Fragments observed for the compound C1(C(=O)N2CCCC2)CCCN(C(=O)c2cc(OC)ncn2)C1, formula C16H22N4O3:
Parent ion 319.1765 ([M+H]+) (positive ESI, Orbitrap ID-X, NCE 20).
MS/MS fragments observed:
319.1764:100[C16H23N4O3+] 248.1032:27[C12H14N3O3+] 166.0836:9 72.0806:5[C4H10N+] 206.1288:2[C11H16N3O+]
